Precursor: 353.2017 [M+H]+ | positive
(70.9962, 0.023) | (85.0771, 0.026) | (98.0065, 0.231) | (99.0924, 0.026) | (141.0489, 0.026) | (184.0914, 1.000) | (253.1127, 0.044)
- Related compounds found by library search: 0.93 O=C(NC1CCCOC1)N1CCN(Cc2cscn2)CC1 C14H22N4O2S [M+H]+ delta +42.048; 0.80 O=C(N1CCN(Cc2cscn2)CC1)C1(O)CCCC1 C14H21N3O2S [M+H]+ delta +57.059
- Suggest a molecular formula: C17H28N4O2S
- What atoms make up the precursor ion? C17H29N4O2S+
- Loss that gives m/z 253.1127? C6H12O
- Double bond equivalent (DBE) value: 6
- Detected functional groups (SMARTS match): tertiary amine; urea; piperazine; thiazole
- Give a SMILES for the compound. O=C(NCCOC1CCCCC1)N1CCN(Cc2cscn2)CC1
- Instrument: Bruker timsTOF Pro 2
- CE: 20/40/60 eV combined
- CCS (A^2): 191.4
